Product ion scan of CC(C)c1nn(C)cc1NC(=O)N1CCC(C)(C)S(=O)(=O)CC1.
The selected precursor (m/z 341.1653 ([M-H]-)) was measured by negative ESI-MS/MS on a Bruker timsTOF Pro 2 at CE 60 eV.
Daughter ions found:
# ProductMz | I(rel)
63.9625 | 100.0
64.9703 | 3.8
78.9855 | 3.0
90.9859 | 30.4
123.0799 | 5.7
Ion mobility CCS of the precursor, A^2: 183.7
